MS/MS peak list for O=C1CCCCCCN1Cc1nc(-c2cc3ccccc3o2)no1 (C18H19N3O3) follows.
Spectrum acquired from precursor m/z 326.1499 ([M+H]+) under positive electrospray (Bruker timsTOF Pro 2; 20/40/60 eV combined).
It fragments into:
{"x": [70.0652, 81.0698, 83.0856, 84.0815, 95.0855, 96.0809, 112.1124, 140.1075, 168.1024], "rel_int": [3, 4, 3, 2, 2, 9, 46, 100, 46], "assignment": ["C4H8N+", "C6H9+", "C6H11+", "C5H10N+", "C7H11+", "C6H10N+", "C7H14N+", "C8H14NO+", ""]}
CCS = 177.2
